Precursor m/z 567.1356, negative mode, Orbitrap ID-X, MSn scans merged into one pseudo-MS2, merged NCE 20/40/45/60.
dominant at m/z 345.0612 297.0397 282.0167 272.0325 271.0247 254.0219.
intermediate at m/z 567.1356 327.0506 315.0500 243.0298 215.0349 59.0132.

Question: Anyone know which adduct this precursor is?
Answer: [M-H]-
Question: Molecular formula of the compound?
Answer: C25H28O15
Question: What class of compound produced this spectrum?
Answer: Organoheterocyclic compounds / Benzopyrans
Question: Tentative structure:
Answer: COc1cc2c(=O)c3c(O)c(C4OC(CO)C(O)C(O)C4OC4OCC(O)(CO)C4O)c(O)cc3oc2cc1O
Question: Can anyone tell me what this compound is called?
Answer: Polygalaxanthone XI
Question: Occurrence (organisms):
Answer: Polygala tenuifolia
